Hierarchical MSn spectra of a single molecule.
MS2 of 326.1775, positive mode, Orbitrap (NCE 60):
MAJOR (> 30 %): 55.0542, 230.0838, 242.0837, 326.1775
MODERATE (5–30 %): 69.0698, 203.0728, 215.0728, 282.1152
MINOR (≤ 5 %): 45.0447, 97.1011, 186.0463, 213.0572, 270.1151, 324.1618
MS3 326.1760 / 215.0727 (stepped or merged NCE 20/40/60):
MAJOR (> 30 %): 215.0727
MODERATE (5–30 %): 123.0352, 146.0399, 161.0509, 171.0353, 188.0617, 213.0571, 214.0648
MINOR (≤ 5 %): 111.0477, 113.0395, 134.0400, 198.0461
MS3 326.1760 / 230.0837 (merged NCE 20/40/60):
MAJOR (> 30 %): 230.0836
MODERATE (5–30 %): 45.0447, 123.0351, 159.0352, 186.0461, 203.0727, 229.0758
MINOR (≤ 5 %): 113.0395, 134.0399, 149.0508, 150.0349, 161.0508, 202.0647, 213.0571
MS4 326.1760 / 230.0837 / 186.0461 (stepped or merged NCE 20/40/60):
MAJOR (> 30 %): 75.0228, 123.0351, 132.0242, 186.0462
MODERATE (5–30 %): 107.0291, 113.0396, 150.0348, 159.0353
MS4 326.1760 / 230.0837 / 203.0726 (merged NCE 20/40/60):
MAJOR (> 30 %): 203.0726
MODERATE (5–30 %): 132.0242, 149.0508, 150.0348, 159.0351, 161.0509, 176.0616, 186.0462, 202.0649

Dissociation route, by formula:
C18H21FN5+, minus C7H13N gives C11H8FN4+
C18H21FN5+, minus C7H12 gives C11H9FN5+, minus CH4N2 gives C10H5FN3+
C18H21FN5+, minus C7H12 gives C11H9FN5+, minus CHN gives C10H8FN4+
ADDUCT: [M+H]+
FORMULA: C18H20FN5
SMILES: Fc1ccc(-n2ncc3c(N4CC(C)CC(C)C4)ncnc32)cc1
